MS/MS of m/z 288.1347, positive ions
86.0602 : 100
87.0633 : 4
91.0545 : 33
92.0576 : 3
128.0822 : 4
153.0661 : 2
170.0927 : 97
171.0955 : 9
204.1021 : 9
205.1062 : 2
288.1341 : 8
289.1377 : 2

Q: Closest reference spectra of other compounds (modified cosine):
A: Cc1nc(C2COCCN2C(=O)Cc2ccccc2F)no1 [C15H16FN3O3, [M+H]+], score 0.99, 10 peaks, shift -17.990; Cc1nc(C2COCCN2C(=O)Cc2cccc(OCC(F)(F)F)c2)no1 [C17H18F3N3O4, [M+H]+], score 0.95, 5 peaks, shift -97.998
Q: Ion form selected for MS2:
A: [M+H]+
Q: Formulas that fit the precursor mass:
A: C15H17N3O3 (+1.5 ppm), C10H17F4N3O2 (+6.0 ppm), C10H23F2N3S2 (-9.5 ppm); 28 CHNOPSFCl formulas within 10 ppm
Q: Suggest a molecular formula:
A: C15H17N3O3
Q: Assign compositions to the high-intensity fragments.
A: 170.0927 C7H12N3O2+, 91.0545 C7H7+, 86.0602 C4H8NO+
Q: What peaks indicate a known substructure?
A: 91.0545 = benzyl/tropylium
Q: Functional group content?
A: amide, benzene ring, morpholine
Q: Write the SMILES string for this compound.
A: Cc1nc(C2COCCN2C(=O)Cc2ccccc2)no1
Q: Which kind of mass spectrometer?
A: Bruker timsTOF Pro 2
Q: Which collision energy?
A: 20 eV
Q: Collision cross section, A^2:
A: 165.3
